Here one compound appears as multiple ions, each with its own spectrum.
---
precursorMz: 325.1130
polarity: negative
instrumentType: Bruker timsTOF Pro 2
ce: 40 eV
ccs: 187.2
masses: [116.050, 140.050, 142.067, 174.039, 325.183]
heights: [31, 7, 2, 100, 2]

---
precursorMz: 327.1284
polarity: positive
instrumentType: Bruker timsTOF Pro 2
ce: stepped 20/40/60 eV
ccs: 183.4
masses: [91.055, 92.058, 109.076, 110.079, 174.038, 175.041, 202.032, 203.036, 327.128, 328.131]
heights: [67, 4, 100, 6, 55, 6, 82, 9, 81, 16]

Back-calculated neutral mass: 326.1203 from 325.1130 as [M-H]-, 326.1211 from 327.1284 as [M+H]+.
Formula	C17H18N4OS
Fragments	from the [M-H]- precursor, 174.039 C10H8NS-
Smiles	Cn1nccc1CCNC(=O)c1cnc(Cc2ccccc2)s1
